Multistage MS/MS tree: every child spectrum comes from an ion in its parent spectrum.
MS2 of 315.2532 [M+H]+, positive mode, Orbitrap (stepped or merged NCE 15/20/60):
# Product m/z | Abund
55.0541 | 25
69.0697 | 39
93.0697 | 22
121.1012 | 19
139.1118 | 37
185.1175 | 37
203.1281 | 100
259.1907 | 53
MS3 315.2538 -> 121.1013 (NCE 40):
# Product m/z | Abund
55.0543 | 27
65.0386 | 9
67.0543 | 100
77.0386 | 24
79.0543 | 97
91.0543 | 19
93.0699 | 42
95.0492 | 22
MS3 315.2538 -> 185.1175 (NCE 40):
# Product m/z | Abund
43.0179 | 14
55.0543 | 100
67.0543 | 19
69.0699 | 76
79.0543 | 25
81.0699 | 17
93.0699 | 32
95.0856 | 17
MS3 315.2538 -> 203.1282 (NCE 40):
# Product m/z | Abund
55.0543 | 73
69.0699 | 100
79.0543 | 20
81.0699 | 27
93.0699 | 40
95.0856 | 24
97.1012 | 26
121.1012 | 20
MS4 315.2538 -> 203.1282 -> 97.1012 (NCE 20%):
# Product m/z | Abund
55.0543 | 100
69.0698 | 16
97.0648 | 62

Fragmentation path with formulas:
C18H35O4+ -(C9H22O4)-> C9H13+
C18H35O4+ -(C8H18O)-> C10H17O3+
C18H35O4+ -(C8H16)-> C10H19O4+ -(C3H6O4)-> C7H13+
{"formula": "C18H34O4", "smiles": "CCCCOC(=O)CCCCCCCCC(=O)OCCCC", "name": "Dibutyl sebacate"}
